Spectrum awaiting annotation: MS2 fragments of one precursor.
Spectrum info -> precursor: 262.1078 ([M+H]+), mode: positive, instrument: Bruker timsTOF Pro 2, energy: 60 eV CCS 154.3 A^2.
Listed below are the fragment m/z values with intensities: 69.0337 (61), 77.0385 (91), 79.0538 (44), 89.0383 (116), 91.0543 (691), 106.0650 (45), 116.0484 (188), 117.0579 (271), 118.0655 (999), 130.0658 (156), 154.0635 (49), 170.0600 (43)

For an [M+H]+ ion, the uncharged species has mass 262.1078 - 1.0073 = 261.1005 Da.
Candidates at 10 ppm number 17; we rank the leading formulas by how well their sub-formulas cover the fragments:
C14H15NO4 +1.6 ppm, 100%
C8H16N5O3P +5.5 ppm, 100%
C7H12FN7O3 +7.5 ppm, 100%
C15H11N5 -3.5 ppm, 91%
Tied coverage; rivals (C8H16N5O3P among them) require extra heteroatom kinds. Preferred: C14H15NO4, +1.6 ppm, RDBE 8.
Product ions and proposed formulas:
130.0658 C9H8N+, loss of C5H8O4
118.0655 C8H8N+, loss of C6H8O4
117.0579 C8H7N+, loss of C6H9O4
116.0484 C8H6N+, loss of C6H10O4
91.0543 C7H7+, loss of C7H9NO4; benzyl/tropylium
This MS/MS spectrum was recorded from O=C(O)C1CN(C(=O)C2CCOC2)c2ccccc21, which has the formula C14H15NO4.
